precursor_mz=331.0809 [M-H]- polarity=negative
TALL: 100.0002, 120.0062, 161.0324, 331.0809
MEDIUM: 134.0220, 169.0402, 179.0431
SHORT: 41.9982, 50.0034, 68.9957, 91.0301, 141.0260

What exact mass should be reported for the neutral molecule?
332.0885
Formula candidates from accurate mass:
C10H13FN6O6 (+0.3 ppm), C16H11F3N4O (-1.0 ppm), C10H19ClF2N4O2S (-1.1 ppm), C10H21FN2O5S2 (+1.8 ppm), C13H12F4N4O2 (-4.4 ppm); 43 CHNOPSFCl formulas within 5 ppm
Formula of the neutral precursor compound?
C16H11F3N4O
Assign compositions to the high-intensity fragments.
169.0402 C10H5N2O-; 161.0324 C6H4F3N2-; 91.0301 C5H3N2-
Compound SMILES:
Cc1nc(C(=O)Nc2cccc3ncccc23)cc(C(F)(F)F)n1
Instrument:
Orbitrap ID-X
Collision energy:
merged NCE 20/45/60
